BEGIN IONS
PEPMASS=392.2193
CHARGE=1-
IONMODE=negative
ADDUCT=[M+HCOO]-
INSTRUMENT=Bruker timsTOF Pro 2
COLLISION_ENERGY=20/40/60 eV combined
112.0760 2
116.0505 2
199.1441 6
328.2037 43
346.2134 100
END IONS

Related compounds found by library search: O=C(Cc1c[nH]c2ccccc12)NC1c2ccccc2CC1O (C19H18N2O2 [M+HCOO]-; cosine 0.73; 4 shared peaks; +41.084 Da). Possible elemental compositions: C19H29N3O3 (+0.6 ppm), C17H34NO4P (-4.2 ppm), C17H26FN7 (-6.6 ppm), C14H27F2N7O (-9.8 ppm); 19 CHNOPSFCl formulas within 10 ppm. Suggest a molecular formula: C19H29N3O3. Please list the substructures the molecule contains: amide; alcohol; tertiary amine; aniline nitrogen; benzene ring; morpholine. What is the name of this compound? 2-(3-hydroxy-1,2,3,4-tetrahydroquinolin-1-yl)-N-[2-methyl-2-(morpholin-4-yl)propyl]acetamide. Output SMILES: CC(C)(CNC(=O)CN1CC(O)Cc2ccccc21)N1CCOCC1.
